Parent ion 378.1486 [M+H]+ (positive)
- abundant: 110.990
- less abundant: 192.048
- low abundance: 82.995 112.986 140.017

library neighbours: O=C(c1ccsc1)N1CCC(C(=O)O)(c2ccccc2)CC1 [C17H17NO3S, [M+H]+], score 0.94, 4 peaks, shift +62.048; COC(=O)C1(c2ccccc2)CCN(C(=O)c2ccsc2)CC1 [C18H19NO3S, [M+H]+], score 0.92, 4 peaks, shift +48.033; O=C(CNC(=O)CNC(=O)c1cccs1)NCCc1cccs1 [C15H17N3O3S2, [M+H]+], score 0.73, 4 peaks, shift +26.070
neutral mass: 377.1409
formula: C18H23N3O4S
name: 4-methoxy-4-[3-(oxan-4-yl)-1,2,4-oxadiazol-5-yl]-1-(thiophene-3-carbonyl)piperidine
smiles: O1CCC(c2noc(C3(OC)CCN(C(=O)c4ccsc4)CC3)n2)CC1
instrument: Bruker timsTOF Pro 2
collision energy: 40 eV
ccs: 178.1
